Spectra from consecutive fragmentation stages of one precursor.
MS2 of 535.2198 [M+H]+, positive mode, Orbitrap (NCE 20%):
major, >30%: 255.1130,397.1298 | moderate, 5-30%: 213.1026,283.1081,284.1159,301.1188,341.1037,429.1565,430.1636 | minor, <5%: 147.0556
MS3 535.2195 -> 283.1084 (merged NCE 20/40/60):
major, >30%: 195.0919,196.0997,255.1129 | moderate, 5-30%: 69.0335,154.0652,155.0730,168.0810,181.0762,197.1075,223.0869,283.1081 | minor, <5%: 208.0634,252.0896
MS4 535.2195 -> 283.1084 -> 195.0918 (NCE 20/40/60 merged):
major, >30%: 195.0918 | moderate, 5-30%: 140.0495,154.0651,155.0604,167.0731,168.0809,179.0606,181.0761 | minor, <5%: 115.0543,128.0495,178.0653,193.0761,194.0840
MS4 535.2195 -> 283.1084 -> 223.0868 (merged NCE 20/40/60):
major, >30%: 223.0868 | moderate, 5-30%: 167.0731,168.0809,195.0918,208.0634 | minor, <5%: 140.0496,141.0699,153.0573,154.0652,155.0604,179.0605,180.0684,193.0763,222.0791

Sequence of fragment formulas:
C28H31N4O7+ -(C12H16N2O4)-> C16H15N2O3+ -(C3H4O3)-> C13H11N2+
C28H31N4O7+ -(C12H16N2O4)-> C16H15N2O3+ -(C2H4O2)-> C14H11N2O+
- Which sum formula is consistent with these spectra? C28H30N4O7
- Class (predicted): Carboxylic acids and derivatives / Amino acids, peptides, and analogues
- What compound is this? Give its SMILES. COC(=O)C(CC1(OC(=O)C(C)C)c2ccccc2N2C(=O)C(C)(C)N(O)C21)n1cnc2ccccc2c1=O
